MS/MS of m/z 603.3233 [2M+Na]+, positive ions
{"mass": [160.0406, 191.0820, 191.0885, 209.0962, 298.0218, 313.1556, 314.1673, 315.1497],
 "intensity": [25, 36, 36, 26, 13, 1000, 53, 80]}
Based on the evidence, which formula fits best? C13H26N2O3S. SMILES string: CN(C1CCCCC1)S(=O)(=O)N1CCCC(O)CC1. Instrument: Bruker timsTOF Pro 2. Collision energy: 40 eV. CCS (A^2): 239.2.
